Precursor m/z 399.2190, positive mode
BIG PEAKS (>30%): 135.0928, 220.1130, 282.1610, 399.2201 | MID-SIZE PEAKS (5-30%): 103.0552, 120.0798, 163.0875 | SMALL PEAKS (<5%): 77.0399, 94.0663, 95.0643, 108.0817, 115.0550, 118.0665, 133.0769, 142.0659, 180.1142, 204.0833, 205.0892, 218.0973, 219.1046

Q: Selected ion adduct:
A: [M+H]+
Q: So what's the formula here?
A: C25H26N4O
Q: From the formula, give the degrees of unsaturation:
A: 15
Q: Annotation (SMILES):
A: Cn1ncc2c1CC(C(=O)NCC(c1ccccc1)c1c[nH]c3ccccc13)CC2
Q: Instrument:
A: Bruker timsTOF Pro 2
Q: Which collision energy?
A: stepped 20/40/60 eV
Q: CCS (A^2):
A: 197.6
